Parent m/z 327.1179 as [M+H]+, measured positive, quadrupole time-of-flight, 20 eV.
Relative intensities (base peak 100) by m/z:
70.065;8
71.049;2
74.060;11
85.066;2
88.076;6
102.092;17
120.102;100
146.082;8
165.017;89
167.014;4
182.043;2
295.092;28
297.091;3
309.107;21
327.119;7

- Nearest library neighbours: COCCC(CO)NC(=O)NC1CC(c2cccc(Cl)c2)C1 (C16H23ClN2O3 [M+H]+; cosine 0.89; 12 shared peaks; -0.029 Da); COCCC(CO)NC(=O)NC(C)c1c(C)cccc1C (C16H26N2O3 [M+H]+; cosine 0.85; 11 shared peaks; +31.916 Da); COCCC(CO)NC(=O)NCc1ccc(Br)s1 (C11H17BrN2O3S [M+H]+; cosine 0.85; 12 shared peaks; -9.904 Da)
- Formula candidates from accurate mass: C15H19FN2O3S (+1.8 ppm), C18H15F5 (+3.8 ppm), C14H24ClFO3S (-3.8 ppm), C17H20ClFO3 (+6.5 ppm), C14H22Cl2F2N2 (-6.7 ppm); 63 CHNOPSFCl formulas within 10 ppm
- Provide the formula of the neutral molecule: C15H19FN2O3S
- Annotate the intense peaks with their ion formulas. 309.107 C15H18FN2O2S+, 295.092 C14H16FN2O2S+, 165.017 C9H6FS+, 146.082 C6H12NO3+, 120.102 C5H14NO2+, 102.092 C5H12NO+, 74.060 C3H8NO+, 70.065 C4H8N+
- Compound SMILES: COCCC(CO)NC(=O)NCc1cc2cc(F)ccc2s1
- Record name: 1-[(5-fluoro-1-benzothiophen-2-yl)methyl]-3-(1-hydroxy-4-methoxybutan-2-yl)urea
